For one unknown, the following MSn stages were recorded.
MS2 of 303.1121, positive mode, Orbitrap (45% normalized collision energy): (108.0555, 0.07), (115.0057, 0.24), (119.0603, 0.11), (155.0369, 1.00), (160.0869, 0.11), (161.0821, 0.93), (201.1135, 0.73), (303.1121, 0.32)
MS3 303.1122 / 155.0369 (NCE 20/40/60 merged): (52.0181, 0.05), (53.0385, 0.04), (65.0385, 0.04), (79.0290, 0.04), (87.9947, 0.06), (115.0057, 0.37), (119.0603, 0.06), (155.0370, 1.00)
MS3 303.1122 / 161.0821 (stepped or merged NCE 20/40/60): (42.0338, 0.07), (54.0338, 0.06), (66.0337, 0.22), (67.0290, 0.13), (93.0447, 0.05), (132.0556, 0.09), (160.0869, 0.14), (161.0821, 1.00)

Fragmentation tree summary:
C14H16ClN6+, minus C7H8N4 gives C7H8ClN2+
C14H16ClN6+, minus C6H7ClN2 gives C8H9N4+
- By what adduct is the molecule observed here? [M+H]+
- Deduce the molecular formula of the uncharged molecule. C14H15ClN6
- Structure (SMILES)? Cc1cc(N2CC(Cn3cc(Cl)cn3)C2)n2nccc2n1
